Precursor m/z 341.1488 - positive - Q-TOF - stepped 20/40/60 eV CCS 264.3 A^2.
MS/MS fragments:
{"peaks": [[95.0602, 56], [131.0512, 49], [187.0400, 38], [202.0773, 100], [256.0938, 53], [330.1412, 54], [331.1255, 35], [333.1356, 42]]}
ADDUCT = [M+H]+
FORMULA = C19H20N2O4
SMILES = O=C(NC1CC1)C1CCCN1C(=O)c1ccc(Oc2ccccc2)o1
